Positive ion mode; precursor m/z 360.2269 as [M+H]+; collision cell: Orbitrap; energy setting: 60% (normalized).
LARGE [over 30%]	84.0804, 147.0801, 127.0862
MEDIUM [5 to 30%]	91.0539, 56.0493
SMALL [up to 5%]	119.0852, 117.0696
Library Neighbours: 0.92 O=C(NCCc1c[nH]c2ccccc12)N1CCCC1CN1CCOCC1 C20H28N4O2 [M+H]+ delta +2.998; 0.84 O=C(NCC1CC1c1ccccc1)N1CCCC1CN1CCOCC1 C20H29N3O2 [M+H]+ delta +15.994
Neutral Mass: 359.2209
Candidate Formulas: C10H27F2N9O3 (-2.4 ppm), C20H29N3O3 (-3.5 ppm), C16H25N9O (+3.9 ppm); 15 CHNOPSFCl formulas within 5 ppm
Formula: C20H29N3O3
Fragments: 147.0801 C10H11O+; 127.0862 C6H11N2O+; 91.0539 C7H7+; 84.0804 C5H10N+; 56.0493 C3H6N+
Groups: methoxy; tertiary amine; urea; benzene ring; morpholine; pyrrolidine
Smiles: COc1cccc2c1CCC2NC(=O)N1CCCC1CN1CCOCC1
